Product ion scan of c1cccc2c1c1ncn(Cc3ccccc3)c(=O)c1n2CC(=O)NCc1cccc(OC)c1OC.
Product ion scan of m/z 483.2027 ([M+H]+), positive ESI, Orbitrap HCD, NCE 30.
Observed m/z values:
m/z       I(rel)    Ion
91.054    5         C7H7+
121.065   2         C8H9O+
136.052   42        C8H8O2+
139.075   3         C8H11O2+
151.075   100       C9H11O2+
181.101   2
198.066   2         C11H8N3O+
226.061   4         C12H8N3O2+
226.099   2
241.122   11
288.113   33        C18H14N3O+
316.108   3         C19H14N3O2+
